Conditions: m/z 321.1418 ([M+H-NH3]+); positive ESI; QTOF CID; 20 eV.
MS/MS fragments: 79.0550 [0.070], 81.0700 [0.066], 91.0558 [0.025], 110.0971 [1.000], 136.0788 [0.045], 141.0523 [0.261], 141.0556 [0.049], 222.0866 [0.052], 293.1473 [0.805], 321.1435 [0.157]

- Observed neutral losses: CO (carbon monoxide) to 293.1473
- Elemental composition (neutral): C17H21F2N3O2
- Suggested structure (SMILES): NC(=O)C12CCCC1CN(C(=O)NC(c1ccccc1)C(F)F)C2
- Assigned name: rac-(3aR,6aR)-N2-(2,2-difluoro-1-phenylethyl)-octahydrocyclopenta[c]pyrrole-2,3a-dicarboxamide
